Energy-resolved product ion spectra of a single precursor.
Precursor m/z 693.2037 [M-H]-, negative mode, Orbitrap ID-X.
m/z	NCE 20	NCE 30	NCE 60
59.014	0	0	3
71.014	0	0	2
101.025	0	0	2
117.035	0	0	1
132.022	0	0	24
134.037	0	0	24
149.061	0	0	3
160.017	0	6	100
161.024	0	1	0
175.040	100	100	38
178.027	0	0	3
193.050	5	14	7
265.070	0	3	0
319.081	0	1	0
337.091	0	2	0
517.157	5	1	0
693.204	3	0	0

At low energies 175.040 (C10H7O3-) dominates the spectrum; 160.017 (C9H4O3-) does so at high energies.
{"formula": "C32H38O17", "np_class": "Shikimates and Phenylpropanoids / Phenylpropanoids (C6-C3) / Cinnamic acids and derivatives", "smiles": "COc1cc(C=CC(=O)OCC2OC(CO)(OC3OC(CO)C(O)C(O)C3O)C(OC(=O)C=Cc3ccc(O)c(OC)c3)C2O)ccc1O", "name": "helonioside A", "main_genus": "Smilax"}
